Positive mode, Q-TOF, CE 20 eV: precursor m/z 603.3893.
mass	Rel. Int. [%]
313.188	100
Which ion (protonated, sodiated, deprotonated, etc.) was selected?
[2M+Na]+
MolecularFormula:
C17H26N2O2
